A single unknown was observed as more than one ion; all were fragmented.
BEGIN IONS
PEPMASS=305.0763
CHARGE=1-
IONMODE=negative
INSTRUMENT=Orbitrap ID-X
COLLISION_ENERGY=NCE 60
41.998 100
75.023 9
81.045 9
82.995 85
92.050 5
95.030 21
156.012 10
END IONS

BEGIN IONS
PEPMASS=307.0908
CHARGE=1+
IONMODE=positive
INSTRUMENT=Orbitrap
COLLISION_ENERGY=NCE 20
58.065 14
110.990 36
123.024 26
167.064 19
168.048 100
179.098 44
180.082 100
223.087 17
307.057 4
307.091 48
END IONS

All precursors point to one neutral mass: 306.0836 from 305.0763 as [M-H]-; 306.0835 from 307.0908 as [M+H]+.
{"formula": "C15H15FN2O2S", "fragments": "from the [M-H]- precursor, 95.030 C6H4F-, 82.995 C4H3S-, 81.045 C4H5N2-, 75.023 C6H3-, 41.998 CNO-", "smiles": "O=C(NCCCNC(=O)c1ccccc1F)c1cccs1"}
